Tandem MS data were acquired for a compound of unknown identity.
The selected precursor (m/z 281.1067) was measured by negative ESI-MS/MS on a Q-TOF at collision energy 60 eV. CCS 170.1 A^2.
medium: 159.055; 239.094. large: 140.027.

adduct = [M-H]-
formula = C14H19ClN2O2
smiles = CC(=O)NC(C(=O)Nc1ccc(C)c(Cl)c1)C(C)C
